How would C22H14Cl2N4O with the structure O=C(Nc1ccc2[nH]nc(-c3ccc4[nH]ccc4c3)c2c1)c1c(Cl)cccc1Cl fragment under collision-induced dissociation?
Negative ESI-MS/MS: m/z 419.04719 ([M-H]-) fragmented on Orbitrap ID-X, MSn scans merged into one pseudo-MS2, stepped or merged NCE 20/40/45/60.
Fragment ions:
273.07709, 1.00 = C16H9N4O- | 419.04553, 1.00 = C22H13Cl2N4O- | 244.06332, 0.17 = C13H11ClN3- | 272.06927, 0.15 | 41.99830, 0.13 = CNO-
215.06080, 0.11 = C15H7N2-
